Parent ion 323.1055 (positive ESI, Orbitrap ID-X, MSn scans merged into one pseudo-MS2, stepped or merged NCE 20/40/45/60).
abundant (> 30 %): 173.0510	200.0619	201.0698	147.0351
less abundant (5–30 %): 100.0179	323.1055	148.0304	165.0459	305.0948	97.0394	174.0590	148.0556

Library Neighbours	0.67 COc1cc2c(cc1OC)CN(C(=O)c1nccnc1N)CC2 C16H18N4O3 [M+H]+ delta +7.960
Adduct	[M+H]+
Formula	C16H11FN6O
Groups	amide, benzene ring, aryl fluoride
Smiles	O=C(NNc1nc2cc(F)ccc2n2cccc12)c1cnccn1
